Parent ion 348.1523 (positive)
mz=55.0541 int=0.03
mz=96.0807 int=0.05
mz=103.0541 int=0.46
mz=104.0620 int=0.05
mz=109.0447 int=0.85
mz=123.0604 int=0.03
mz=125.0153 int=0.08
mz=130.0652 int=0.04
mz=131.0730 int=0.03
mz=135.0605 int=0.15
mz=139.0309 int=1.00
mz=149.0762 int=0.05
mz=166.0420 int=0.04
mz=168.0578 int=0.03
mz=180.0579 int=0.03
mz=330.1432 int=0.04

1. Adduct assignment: [M+H]+
2. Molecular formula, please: C20H23ClFNO
3. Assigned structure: OC(CN1CCC(Cc2ccc(F)cc2)CC1)c1ccc(Cl)cc1
4. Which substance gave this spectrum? Eliprodil
5. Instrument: Orbitrap ID-X
6. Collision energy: 60% (normalized)
